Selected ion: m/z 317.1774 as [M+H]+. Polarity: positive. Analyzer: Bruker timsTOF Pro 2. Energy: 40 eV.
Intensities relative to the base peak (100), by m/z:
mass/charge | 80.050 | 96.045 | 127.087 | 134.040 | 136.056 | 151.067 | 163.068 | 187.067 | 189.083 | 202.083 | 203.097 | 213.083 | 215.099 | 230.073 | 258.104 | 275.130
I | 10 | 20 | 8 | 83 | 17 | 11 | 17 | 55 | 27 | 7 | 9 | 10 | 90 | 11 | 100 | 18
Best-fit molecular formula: C17H21FN4O
functional_groups: tertiary amine, nitrile, urea, benzene ring, piperidine, aryl fluoride
Top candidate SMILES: CC(C)N1C(=O)NC2CN(Cc3cc(F)ccc3C#N)CCC21
